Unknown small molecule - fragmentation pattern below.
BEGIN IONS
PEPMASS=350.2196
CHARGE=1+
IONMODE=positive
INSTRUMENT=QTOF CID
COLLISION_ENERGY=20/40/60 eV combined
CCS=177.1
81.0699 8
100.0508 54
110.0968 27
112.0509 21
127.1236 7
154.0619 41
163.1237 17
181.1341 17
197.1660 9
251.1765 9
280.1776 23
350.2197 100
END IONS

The [M+H]+ assignment implies a neutral mass of 350.2196 - 1.0073 = 349.2123 Da.
Candidate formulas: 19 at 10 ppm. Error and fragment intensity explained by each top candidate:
C17H27N5O3 +2.7 ppm, 100%
C12H28ClN9O +5.1 ppm, 93%
C11H28N9O2P +5.6 ppm, 100%
C12H25F2N9O -7.7 ppm, 73%
C15H26F3N5O +9.7 ppm, 83%
Candidate C17H27N5O3 preferred (+2.7 ppm, RDBE 7); candidates such as C11H28N9O2P achieve the same coverage only with more heteroatom kinds.
Reading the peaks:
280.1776 C13H22N5O2+, loss of C4H6O
154.0619 C6H8N3O2+, loss of C11H20N2O
112.0509 C4H6N3O+, loss of C13H22N2O2
110.0968 C7H12N+, loss of C10H16N4O3
100.0508 C3H6N3O+, loss of C14H22N2O2
Spectrum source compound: O=c1n(C)cnn1CCC(=O)NC1CCC2CN(C(=O)CCC)CC21, C17H27N5O3.
